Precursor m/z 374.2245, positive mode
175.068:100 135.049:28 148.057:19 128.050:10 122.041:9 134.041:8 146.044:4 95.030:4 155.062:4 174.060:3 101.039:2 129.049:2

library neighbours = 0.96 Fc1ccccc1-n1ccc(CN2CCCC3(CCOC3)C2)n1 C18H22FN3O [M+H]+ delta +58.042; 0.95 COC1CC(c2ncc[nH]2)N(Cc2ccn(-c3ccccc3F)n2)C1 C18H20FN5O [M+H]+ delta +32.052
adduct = [M+H]+
formula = C21H28FN3O2
smiles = Fc1ccccc1-n1ccc(CN2CCC(OCC3CCCCO3)CC2)n1
instrument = Bruker timsTOF Pro 2
collision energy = 60 eV
ccs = 196.8
